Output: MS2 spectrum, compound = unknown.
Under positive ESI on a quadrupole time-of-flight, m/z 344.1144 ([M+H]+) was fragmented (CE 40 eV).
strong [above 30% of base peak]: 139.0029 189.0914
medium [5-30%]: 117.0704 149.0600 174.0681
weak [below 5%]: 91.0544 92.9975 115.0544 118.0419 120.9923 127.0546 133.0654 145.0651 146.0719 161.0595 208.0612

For [M+H]+ the neutral molecule weighs 344.1144 - 1.0073 = 343.1071.
Filtering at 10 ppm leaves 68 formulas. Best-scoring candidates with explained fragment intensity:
C15H18FNO7 +1.1 ppm, 98%
C18H17NO6 +4.5 ppm, 98%
C15H21NO6S -5.3 ppm, 98%
Result: C18H17NO6 (+4.5 ppm, RDBE 11). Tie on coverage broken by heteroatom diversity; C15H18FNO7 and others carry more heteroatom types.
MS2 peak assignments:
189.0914 C12H13O2+, loss of C6H5NO4
174.0681 C11H10O2+, loss of C7H8NO4
149.0600 C9H9O2+, loss of C9H9NO4
139.0029 C6H3O4+, loss of C12H15NO2
117.0704 C9H9+, loss of C9H9NO6
Rough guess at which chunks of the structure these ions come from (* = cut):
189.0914 *CCCC(*)c1ccc2c(c1)OCCO2
174.0681 *CCC(*)c1ccc2c(c1)OCCO2
149.0600 *C(*)c1ccc2c(c1)OCCO2
139.0029 *C(=O)c1cc(C(=O)O)co1
Our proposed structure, O=C(O)c1coc(C(=O)N2CCCC2c2ccc3c(c2)OCCO3)c1, matches the formula C18H17NO6.
